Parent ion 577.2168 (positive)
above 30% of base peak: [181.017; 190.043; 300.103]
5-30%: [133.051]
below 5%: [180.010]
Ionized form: [2M+Na]+
Enter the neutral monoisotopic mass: 277.1136
What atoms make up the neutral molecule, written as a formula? C15H19NO2S
Identify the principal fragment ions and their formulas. 300.103 C15H19NNaO2S+; 190.043 C9H11NaOS+; 181.017 C6H8NNaO2S+
Structural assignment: Cc1ccc(C)c(CS(=O)Cc2nc(C)c(C)o2)c1
Which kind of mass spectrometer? Bruker timsTOF Pro 2
Which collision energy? 40 eV
Collision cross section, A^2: 237.7
